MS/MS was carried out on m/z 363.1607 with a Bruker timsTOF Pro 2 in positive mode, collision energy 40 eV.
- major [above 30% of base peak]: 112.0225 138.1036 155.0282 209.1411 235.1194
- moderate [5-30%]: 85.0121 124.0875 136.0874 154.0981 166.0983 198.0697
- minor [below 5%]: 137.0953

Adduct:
[M+H]+
Anyone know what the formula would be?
C16H22N6O2S
SMILES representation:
CN(C)c1nccc(C2CN(C(=O)NCCc3cscn3)CCO2)n1
